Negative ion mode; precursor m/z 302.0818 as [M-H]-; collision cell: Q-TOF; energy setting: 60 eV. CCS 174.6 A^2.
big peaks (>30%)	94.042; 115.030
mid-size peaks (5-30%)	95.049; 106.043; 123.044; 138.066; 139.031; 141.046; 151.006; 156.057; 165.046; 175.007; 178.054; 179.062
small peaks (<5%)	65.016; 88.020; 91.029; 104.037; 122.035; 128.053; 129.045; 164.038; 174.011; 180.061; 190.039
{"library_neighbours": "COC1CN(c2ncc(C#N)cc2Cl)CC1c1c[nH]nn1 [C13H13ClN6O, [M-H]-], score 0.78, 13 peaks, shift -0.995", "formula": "C14H14ClN5O", "fragments": "175.007 C9H4ClN2-; 165.046 C11H5N2-; 151.006 C7H4ClN2-; 141.046 C9H5N2-; 138.066 C6H8N3O-; 122.035 C5H4N3O-; 115.030 C7H3N2-; 94.042 C4H4N3-", "smiles": "COC1CN(c2cc(Cl)ccc2C#N)CC1c1c[nH]nn1", "name": "4-chloro-2-[(3S,4S)-3-methoxy-4-(1H-1,2,3-triazol-4-yl)pyrrolidin-1-yl]benzonitrile"}
